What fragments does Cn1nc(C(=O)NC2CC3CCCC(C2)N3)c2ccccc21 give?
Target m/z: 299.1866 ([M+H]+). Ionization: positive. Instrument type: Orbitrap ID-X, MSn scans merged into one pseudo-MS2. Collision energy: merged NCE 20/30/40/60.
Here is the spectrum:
Tall: 124.1119 [C8H14N+] / 299.1868 [C17H23N4O+]. Medium: 159.0551 [C9H7N2O+] / 82.0649 [C5H8N+] / 79.0540 [C6H7+] / 56.0493 [C3H6N+] / 55.0541 [C4H7+] / 81.0697 [C6H9+] / 53.0385 [C4H5+] / 41.0386 [C3H5+] / 68.0494 [C4H6N+]. Short: 83.0728 [C5H9N+].
